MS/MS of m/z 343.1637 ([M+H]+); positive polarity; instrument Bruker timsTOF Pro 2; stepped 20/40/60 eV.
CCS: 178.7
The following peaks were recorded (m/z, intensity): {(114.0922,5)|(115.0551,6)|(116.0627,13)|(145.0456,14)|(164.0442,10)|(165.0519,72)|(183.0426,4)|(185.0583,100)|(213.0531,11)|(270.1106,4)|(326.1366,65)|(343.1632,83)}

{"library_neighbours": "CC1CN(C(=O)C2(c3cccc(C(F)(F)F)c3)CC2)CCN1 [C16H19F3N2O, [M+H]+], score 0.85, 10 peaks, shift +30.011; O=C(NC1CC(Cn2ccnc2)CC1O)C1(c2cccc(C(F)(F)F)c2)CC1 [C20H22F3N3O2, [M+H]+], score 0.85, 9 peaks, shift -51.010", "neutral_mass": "342.1555", "formula": "C17H21F3N2O2", "neutral_losses": "H3N (ammonia) to 326.1366", "smiles": "NCC1CN(C(=O)C2(c3ccc(C(F)(F)F)cc3)CC2)CCCO1"}
